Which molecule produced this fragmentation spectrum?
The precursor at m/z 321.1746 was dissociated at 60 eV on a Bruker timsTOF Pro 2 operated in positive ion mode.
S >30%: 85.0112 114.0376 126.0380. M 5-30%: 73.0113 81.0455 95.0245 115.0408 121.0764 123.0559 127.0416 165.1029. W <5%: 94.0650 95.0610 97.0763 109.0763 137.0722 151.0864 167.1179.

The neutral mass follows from [M+H]+ as 321.1746 - 1.0073 = 320.1673 Da.
There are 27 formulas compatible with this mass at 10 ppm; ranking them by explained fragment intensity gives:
C16H24N4OS +0.8 ppm, 100%
C13H25FN4O2S -2.8 ppm, 100%
C14H29N2O2PS -4.4 ppm, 98%
Tied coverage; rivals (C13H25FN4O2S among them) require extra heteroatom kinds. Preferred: C16H24N4OS, +0.8 ppm, RDBE 7.
My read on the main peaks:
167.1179 C9H15N2O+, loss of C7H10N2S
165.1029 C9H13N2O+, loss of C7H12N2S
126.0380 C6H8NS+, loss of C10H17N3O
123.0559 C6H7N2O+, loss of C10H18N2S
121.0764 C7H9N2+, loss of C9H16N2OS
114.0376 C5H8NS+, loss of C11H17N3O
109.0763 C6H9N2+, loss of C10H16N2OS
95.0245 C4H3N2O+, loss of C12H22N2S
81.0455 C4H5N2+, loss of C12H20N2OS
Give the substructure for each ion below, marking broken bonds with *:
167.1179 *C1CCOC1c1ccnn1CC
165.1029 *C1CCOC1c1ccnn1CC
126.0380 *Cc1sc(C)nc1C
123.0559 *OC(*)c1ccnn1CC
Assigned: [(2,4-dimethyl-1,3-thiazol-5-yl)methyl]({[(2R,3S)-2-(1-ethyl-1H-pyrazol-5-yl)oxolan-3-yl]methyl})amine / C16H24N4OS / CCn1nccc1C1OCCC1CNCc1sc(C)nc1C
